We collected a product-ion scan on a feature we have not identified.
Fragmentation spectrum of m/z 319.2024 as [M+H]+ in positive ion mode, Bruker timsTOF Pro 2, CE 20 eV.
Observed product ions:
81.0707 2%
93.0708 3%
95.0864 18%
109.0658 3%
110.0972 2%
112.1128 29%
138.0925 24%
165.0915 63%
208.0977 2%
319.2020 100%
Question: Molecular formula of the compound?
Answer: C18H26N2O3
Question: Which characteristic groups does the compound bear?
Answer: methoxy; urea; benzene ring; pyrrolidine
Question: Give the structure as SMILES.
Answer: C1CN(C(=O)NCCc2ccc(OC)cc2OC)CC12CCC2
Question: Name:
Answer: N-[2-(2,4-dimethoxyphenyl)ethyl]-6-azaspiro[3.4]octane-6-carboxamide
